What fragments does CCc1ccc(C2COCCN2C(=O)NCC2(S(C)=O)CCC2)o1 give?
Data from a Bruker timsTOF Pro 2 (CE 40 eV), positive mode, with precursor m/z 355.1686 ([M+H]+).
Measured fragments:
67.0547 (4), 72.0453 (10), 82.0664 (4), 84.0817 (22), 86.0609 (33), 87.0572 (3), 95.0512 (5), 110.0595 (3), 121.0657 (7), 125.0728 (4), 126.0807 (6), 126.0906 (4), 137.0844 (3), 139.0751 (6), 139.0858 (4), 148.0800 (7), 153.1032 (100), 154.1126 (4), 174.0587 (5), 182.1178 (7)
